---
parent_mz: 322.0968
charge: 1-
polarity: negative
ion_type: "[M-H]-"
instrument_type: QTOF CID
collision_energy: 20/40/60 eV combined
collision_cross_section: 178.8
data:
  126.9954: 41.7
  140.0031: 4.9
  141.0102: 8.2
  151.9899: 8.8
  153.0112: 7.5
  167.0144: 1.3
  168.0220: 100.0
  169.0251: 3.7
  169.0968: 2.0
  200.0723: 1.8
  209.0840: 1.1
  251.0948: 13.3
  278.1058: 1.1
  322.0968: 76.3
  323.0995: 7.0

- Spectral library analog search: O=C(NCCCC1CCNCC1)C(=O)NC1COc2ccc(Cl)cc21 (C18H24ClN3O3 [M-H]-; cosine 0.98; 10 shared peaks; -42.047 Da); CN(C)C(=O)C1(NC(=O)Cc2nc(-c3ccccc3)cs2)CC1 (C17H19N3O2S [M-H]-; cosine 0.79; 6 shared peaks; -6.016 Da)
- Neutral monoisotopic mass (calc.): 323.1037
- Formulas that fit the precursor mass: C15H18ClN3O3 (+1.3 ppm), C13H17N5O3S (-3.5 ppm), C13H15ClFN7 (-6.4 ppm), C16H21NO2S2 (+8.4 ppm), C11H22N3O4PS (-8.6 ppm); 55 CHNOPSFCl formulas within 10 ppm
- What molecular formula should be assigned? C15H18ClN3O3
- Functional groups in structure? amide, primary amine, benzene ring, aryl chloride
- Candidate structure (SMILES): NC1CC(CNC(=O)C(=O)NC2COc3ccc(Cl)cc32)C1
